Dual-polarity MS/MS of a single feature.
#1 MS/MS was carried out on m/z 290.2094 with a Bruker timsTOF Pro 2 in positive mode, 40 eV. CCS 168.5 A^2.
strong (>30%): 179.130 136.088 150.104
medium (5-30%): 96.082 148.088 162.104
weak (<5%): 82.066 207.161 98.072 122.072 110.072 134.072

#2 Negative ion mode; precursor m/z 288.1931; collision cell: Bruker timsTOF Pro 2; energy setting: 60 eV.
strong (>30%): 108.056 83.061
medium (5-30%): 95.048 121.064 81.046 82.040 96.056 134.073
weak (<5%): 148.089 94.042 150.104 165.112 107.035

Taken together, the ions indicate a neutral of 289.2021 from 290.2094 as [M+H]+, 289.2004 from 288.1931 as [M-H]-.
Chemical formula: C14H23N7. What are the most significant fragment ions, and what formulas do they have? from the [M+H]+ precursor, 179.130 C9H15N4+; 150.104 C8H12N3+; 148.088 C8H10N3+; 136.088 C7H10N3+; 96.082 C6H10N+. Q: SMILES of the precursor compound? CCCn1ncnc1CN1CCCCC1c1n[nH]c(C)n1. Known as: 2-(5-methyl-1H-1,2,4-triazol-3-yl)-1-[(1-propyl-1H-1,2,4-triazol-5-yl)methyl]piperidine.
